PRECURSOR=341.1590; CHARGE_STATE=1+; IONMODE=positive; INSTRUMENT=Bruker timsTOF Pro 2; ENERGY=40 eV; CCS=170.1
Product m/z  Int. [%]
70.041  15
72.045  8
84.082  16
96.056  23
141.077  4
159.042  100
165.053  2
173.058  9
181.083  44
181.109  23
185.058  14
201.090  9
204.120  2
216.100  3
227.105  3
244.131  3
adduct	[M+H]+
formula	C16H19F3N4O
precursor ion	C16H20F3N4O+
fragments	181.109 C8H13N4O+, 159.042 C8H6F3+, 84.082 C5H10N+
groups	amide; benzene ring; trifluoromethyl
smiles	CC(C(=O)NC(C)(C)Cc1ccc(C(F)(F)F)cc1)n1cncn1
